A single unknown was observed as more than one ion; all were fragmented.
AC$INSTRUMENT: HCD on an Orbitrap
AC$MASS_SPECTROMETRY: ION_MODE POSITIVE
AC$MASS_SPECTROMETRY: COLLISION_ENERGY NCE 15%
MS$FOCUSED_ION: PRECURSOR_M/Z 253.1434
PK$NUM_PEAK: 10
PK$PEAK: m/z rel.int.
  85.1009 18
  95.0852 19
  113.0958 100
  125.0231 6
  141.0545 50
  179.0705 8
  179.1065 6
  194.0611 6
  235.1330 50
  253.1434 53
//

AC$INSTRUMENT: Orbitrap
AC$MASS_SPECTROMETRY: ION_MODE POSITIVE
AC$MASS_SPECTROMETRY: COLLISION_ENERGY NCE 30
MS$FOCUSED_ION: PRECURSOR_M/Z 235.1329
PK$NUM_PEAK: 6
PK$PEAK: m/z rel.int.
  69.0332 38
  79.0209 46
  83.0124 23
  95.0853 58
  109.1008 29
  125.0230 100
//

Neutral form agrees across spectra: 270.1467 from 253.1434 as [M+H-H2O]+, 270.1468 from 235.1329 as [M+H-2H2O]+.
Formula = C14H22O5
Fragments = from the [M+H-2H2O]+ precursor, 125.0230 C6H5O3+; 109.1008 C8H13+; 95.0853 C7H11+; 83.0124 C4H3O2+; 69.0332 C4H5O+
Smiles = Cc1c(O)cc(CC(O)C(C)C(O)C(C)C)oc1=O
